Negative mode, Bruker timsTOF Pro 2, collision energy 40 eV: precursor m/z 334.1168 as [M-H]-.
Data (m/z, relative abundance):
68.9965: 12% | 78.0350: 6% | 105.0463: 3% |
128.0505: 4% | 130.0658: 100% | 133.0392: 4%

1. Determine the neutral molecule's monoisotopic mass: 335.1245
2. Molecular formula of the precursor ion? C17H15F3N3O-
3. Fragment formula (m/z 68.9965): CF3-
4. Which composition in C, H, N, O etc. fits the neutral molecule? C17H16F3N3O
5. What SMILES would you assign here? C1Cc2ccccc2C1(NC(=O)NCc1cccnc1)C(F)(F)F
